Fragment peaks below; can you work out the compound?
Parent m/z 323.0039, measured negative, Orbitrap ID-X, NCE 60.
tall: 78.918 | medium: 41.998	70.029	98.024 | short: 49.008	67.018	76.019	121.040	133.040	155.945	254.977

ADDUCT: [M-H]-
FORMULA: C13H13BrN2O3
SMILES: CC(O)(CNC(=O)c1cncc(Br)c1)c1ccco1
